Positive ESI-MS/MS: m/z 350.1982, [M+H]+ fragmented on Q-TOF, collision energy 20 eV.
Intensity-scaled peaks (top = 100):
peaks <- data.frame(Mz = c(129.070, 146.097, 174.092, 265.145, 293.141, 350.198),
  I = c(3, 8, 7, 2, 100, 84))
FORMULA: C20H23N5O
GROUPS: amide, nitrile, benzene ring
SMILES: n1nc(NCc2ccc(C(=O)NC3CC3)cc2)c(C#N)c(CC)c1CC
